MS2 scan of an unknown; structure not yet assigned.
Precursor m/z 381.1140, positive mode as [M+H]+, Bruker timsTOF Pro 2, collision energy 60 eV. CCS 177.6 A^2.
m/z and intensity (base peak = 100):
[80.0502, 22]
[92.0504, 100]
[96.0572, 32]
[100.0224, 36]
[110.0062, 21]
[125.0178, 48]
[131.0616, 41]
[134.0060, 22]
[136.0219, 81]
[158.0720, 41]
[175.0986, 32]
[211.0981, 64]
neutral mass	380.1055
precursor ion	C18H17N6O2S+
fragments	211.0981 C12H11N4+, 175.0986 C9H11N4+, 158.0720 C9H8N3+, 125.0178 C5H5N2S+, 92.0504 C6H6N+
formula	C18H16N6O2S
rdbe	14
groups	amide, pyridine, thiophene, pyrazole
name	N-{1-[(pyridin-4-yl)methyl]-1H-pyrazol-3-yl}-3-[3-(thiophen-3-yl)-1,2,4-oxadiazol-5-yl]propanamide
smiles	O=C(CCc1nc(-c2ccsc2)no1)Nc1ccn(Cc2ccncc2)n1
